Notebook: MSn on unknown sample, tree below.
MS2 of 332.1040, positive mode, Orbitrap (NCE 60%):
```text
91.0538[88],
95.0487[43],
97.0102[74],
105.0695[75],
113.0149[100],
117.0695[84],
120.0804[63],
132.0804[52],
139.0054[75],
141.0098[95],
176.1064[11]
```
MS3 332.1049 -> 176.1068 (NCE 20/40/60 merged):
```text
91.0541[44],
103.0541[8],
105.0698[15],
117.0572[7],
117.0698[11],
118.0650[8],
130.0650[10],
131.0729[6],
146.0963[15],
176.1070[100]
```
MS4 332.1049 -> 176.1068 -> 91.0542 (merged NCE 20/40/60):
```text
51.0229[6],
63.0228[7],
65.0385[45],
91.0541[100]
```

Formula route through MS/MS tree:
C18H19ClNO3+ -(C7H5ClO2)-> C11H14NO+ -(C4H7NO)-> C7H7+
Precursor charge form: [M+H]+
Assigned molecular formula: C18H18ClNO3
Molecular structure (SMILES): c1cc(Cl)ccc1OCC(=O)N1CCOC(c2ccccc2)C1
